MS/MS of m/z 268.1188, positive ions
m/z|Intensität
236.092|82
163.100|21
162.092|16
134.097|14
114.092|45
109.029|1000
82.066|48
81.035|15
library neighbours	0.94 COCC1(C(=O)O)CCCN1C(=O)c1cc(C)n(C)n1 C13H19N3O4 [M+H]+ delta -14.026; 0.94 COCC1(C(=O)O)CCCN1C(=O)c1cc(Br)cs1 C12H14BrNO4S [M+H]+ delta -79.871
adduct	[M+H]+
candidate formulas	C9H13F4N5 (+3.1 ppm), C13H17NO5 (+3.2 ppm), C12H18N3O2P (-8.0 ppm), C10H21NO5S (-9.4 ppm); 15 CHNOPSFCl formulas within 10 ppm
formula	C13H17NO5
precursor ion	C13H18NO5+
fragments	236.092 C12H14NO4+, 114.092 C6H12NO+, 109.029 C6H5O2+, 82.066 C5H8N+
smiles	COCC1(C(=O)O)CCCN1C(=O)c1occc1C
name	2-(methoxymethyl)-1-(3-methylfuran-2-carbonyl)pyrrolidine-2-carboxylic acid
instrument	Bruker timsTOF Pro 2
collision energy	40 eV
ccs	155.5
